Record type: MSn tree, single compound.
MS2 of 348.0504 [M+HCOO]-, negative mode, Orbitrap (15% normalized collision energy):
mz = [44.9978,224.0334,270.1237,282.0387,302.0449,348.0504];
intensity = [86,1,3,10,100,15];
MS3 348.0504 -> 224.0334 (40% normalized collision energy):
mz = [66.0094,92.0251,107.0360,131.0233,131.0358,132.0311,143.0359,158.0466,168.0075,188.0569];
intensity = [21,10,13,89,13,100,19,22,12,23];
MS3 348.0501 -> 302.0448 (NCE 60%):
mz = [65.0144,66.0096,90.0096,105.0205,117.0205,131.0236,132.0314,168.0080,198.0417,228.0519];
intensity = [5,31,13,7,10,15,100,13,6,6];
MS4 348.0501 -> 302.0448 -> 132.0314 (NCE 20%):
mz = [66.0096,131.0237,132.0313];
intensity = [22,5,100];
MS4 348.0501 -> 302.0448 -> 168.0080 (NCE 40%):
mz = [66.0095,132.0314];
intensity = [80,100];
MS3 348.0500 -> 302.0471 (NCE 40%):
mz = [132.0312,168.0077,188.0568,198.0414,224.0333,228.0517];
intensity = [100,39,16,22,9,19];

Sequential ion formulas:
C11H12ClFN5O5- -(CH2O2)-> C10H10ClFN5O3- -(C5H8ClFO3)-> C5H2N5-
C11H12ClFN5O5- -(CH2O2)-> C10H10ClFN5O3- -(C5H7FO3)-> C5H3ClN5-
Question: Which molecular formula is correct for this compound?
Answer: C10H11ClFN5O3
Question: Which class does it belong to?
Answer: Purine nucleosides / Purine 2-deoxyribonucleosides
Question: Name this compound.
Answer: Clofarabine
Question: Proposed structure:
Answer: C(O)C1OC(n2cnc3c(N)nc(Cl)nc32)C(F)C1O
